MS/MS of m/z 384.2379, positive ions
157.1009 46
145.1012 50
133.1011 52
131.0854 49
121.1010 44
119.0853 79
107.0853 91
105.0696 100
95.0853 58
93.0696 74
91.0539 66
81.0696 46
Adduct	[M+NH4]+
Neutral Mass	366.2042
Formula	C20H30O6
Fragments	119.0853 C9H11+; 107.0853 C8H11+; 105.0696 C8H9+
Groups	lactone; alcohol; epoxide
Name	challenge-230
Smiles	CC1CCC2(C)C(CC(O)C(O)C23CO3)C1(C)CCC1=CC(O)OC1=O
Instrument	Orbitrap ID-X
Collision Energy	NCE 60%
